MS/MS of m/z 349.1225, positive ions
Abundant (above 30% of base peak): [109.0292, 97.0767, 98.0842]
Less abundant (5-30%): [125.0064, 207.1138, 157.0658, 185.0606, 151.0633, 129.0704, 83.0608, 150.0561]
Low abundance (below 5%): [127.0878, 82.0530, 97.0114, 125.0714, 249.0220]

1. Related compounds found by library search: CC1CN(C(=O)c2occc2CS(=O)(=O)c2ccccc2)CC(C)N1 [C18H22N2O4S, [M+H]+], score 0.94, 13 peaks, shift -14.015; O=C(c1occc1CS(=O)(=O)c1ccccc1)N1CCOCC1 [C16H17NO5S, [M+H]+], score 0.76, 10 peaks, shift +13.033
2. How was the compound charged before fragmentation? [M+H]+
3. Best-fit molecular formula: C17H20N2O4S
4. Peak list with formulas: 109.0292 C6H5O2+, 98.0842 C5H10N2+, 97.0767 C5H9N2+
5. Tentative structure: CC1CN(C(=O)c2occc2CS(=O)(=O)c2ccccc2)CCN1
6. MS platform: Bruker timsTOF Pro 2
7. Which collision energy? 40 eV
8. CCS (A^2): 176.2
